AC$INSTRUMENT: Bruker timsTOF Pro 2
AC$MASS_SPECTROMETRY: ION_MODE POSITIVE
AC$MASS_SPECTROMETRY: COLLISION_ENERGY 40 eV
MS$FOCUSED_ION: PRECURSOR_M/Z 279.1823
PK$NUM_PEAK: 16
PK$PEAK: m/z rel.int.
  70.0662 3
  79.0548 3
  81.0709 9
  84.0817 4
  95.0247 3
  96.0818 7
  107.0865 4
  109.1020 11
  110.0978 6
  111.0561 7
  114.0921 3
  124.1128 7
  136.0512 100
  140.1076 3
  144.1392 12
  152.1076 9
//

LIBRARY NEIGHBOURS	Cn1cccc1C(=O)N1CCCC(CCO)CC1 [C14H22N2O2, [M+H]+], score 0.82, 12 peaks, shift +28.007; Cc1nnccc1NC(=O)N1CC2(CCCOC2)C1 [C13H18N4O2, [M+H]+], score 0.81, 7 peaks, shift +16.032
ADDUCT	[M+H]+
FORMULA	C14H22N4O2
FRAGMENTS	152.1076 C9H14NO+; 144.1392 C8H18NO+; 136.0512 C6H6N3O+; 109.1020 C8H13+; 81.0709 C6H9+
SMILES	c1(NC(=O)N2CCCC(CCO)CC2)ccnc(C)n1
